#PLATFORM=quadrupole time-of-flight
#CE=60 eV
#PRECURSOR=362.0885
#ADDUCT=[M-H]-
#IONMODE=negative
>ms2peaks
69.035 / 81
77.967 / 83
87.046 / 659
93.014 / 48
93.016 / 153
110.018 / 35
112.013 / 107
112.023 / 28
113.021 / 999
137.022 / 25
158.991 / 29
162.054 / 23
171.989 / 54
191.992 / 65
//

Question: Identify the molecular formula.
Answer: C15H19F2NO5S
Question: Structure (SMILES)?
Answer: c1cc(F)c(F)c(S(=O)(=O)N2CCC(O)(C(C)(C)C(=O)O)CC2)c1
